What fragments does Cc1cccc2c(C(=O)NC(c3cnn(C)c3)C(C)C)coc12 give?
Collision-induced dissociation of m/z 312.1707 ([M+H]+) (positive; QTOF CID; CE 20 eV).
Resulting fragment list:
strong (>30%): 137.1079 [C8H13N2+] 312.1710 [C18H22N3O2+]
medium (5-30%): 159.0445 [C10H7O2+]
weak (<5%): 95.0609 [C5H7N2+]
CCS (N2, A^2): 185.4
